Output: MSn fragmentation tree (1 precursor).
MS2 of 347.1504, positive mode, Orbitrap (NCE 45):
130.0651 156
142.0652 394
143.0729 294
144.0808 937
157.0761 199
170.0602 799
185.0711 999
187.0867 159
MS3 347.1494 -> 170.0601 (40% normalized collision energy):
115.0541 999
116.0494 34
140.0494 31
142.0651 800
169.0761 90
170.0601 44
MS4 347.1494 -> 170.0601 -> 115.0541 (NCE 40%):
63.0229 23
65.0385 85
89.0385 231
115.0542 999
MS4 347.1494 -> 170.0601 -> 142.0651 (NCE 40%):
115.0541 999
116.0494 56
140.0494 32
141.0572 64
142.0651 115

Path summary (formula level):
C20H19N4O2+ -(C9H11N3O)-> C11H8NO+ -(C2HNO)-> C9H7+
C20H19N4O2+ -(C9H11N3O)-> C11H8NO+ -(CO)-> C10H8N+
State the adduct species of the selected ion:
[M+H]+
What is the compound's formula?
C20H18N4O2
Report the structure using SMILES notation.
CC(=O)Nc1ccc(C=NNC(=O)c2cc3ccccc3nc2C)cc1
